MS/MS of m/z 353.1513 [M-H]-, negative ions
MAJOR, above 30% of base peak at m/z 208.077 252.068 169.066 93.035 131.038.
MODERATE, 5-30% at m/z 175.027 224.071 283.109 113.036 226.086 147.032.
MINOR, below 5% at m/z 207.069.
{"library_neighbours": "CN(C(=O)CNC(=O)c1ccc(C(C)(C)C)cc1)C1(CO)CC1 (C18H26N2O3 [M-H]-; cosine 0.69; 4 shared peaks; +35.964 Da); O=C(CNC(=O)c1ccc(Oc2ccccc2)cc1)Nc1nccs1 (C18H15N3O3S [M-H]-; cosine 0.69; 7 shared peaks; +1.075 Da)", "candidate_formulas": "C20H22N2O4 (+1.7 ppm), C12H26N4O6S (+3.6 ppm), C10H21ClF2N10 (-6.1 ppm), C16H18N8O2 (+9.3 ppm); 67 CHNOPSFCl formulas within 10 ppm", "formula": "C20H22N2O4", "precursor_ion": "C20H21N2O4-", "fragments": "283.109 C16H15N2O3-; 252.068 C15H10NO3-; 224.071 C14H10NO2-; 208.077 C14H10NO-; 175.027 C9H5NO3-; 169.066 C12H9O-; 131.038 C8H5NO-; 93.035 C6H5O-", "smiles": "O=C(NCC(=O)N1CCCC(O)C1)c1ccc(Oc2ccccc2)cc1", "instrument": "Bruker timsTOF Pro 2", "collision_energy": "40 eV", "ccs": "193.5"}
